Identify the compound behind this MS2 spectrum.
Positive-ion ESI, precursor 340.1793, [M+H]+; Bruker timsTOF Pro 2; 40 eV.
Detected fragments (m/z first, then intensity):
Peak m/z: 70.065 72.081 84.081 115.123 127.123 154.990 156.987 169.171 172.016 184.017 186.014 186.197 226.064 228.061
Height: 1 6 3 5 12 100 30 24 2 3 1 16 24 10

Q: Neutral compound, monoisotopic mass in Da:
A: 339.1714
Q: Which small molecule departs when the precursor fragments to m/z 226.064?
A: C6H14N2
Q: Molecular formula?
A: C17H26ClN3O2
Q: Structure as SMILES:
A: C1CN(CC)CCN1CC(C)CNC(=O)c1ccc(Cl)cc1O
